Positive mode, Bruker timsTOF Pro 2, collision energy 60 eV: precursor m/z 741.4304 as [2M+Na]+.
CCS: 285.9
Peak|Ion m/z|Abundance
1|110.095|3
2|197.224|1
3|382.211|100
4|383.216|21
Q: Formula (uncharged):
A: C20H29N3O3
Q: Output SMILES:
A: O=C(NCC1CN(C2CC2)CCO1)c1ccnc(OC2CCCCC2)c1
Q: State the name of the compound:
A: 2-(cyclohexyloxy)-N-[(4-cyclopropylmorpholin-2-yl)methyl]pyridine-4-carboxamide
